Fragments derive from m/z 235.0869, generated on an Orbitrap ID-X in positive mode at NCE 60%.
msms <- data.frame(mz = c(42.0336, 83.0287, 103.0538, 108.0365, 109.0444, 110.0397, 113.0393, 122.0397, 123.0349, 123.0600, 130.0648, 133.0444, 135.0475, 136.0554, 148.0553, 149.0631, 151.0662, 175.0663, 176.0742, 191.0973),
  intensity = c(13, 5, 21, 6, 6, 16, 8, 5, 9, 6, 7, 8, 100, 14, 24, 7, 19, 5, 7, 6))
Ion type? [M+H]+. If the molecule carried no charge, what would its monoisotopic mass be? 234.0805. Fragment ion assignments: 191.0973 C11H12FN2+, 176.0742 C10H9FN2+, 175.0663 C10H8FN2+, 109.0444 C7H6F+. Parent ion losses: CO2 (carbon dioxide) to 191.0973. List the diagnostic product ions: 109.0444 = fluorobenzyl. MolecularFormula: C12H11FN2O2. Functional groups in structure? carboxylic acid, benzene ring, pyrazole, aryl fluoride. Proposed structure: Cc1nn(-c2ccc(F)cc2)c(C)c1C(=O)O.
